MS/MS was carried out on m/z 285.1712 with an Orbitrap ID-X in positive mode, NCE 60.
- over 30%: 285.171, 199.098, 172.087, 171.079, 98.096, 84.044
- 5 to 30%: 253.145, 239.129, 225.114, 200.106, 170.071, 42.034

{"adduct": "[M+H]+", "neutral_mass": "284.1637", "fragments": "199.098 C11H11N4+; 171.079 C10H9N3+; 84.044 C4H6NO+", "formula": "C16H20N4O", "groups": "alcohol; aniline nitrogen; pyridine; piperidine; pyrimidine", "smiles": "Cc1cc(N2CCC(CO)CC2)nc(-c2cccnc2)n1"}
